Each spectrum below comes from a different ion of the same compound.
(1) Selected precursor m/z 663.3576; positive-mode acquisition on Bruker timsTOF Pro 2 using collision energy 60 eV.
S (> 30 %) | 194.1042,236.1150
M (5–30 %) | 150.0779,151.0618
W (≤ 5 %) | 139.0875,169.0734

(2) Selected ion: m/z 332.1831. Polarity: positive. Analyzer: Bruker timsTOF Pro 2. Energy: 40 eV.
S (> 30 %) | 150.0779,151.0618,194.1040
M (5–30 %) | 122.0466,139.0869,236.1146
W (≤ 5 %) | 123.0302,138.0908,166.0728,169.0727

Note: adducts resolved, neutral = 331.1752 from 663.3576 as [2M+H]+; 331.1758 from 332.1831 as [M+H]+.
Formula: C15H21N7O2
Fragments: from the [M+H]+ precursor, 236.1146 C10H14N5O2+; 194.1040 C8H12N5O+; 151.0618 C6H7N4O+; 150.0779 C6H8N5+; 139.0869 C7H11N2O+
Smiles: Cc1n[nH]c(C)c1C1COCCN1C(=O)c1nc2n(n1)CCCN2
